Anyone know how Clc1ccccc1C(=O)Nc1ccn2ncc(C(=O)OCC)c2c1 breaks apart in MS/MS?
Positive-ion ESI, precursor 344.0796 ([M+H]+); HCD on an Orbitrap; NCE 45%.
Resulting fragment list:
intense (>30%): 138.994
moderate (5-30%): 135.055 161.035 179.045 298.038 316.048
faint (<5%): 162.019 299.021
